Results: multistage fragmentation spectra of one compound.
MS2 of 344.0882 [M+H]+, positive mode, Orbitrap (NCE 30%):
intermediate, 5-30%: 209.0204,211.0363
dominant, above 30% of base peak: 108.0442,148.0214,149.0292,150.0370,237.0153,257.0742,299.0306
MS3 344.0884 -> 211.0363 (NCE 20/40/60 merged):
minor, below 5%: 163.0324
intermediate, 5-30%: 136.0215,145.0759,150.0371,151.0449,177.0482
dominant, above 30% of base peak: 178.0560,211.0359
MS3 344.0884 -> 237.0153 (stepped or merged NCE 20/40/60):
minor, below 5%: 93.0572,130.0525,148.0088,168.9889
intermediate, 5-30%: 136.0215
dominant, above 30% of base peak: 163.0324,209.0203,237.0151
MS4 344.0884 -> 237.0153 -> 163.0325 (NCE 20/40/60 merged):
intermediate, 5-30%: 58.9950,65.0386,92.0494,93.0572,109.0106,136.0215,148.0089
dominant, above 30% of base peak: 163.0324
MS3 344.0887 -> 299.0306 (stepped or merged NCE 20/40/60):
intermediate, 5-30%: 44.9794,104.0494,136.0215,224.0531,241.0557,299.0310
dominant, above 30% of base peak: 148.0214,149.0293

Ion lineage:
C17H18N3OS2+ -(C2H7N)-> C15H11N2OS2+
formula: C17H17N3OS2
name: N-[4-(1,3-benzothiazol-2-ylmethoxy)phenyl]-N'-ethylthiourea
smiles: CCNC(=S)Nc1ccc(OCc2nc3ccccc3s2)cc1
